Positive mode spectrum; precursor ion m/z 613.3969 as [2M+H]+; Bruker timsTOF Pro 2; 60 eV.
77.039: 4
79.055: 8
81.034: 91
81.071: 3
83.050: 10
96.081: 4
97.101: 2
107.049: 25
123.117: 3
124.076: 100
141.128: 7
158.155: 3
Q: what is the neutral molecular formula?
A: C17H26N2O3
Q: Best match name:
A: rac-3-[(1R,2R)-2-(furan-2-yl)cyclopropyl]-1-[2-methyl-2-(oxan-4-yl)propyl]urea
Q: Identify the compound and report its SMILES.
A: CC(C)(CNC(=O)NC1CC1c1ccco1)C1CCOCC1
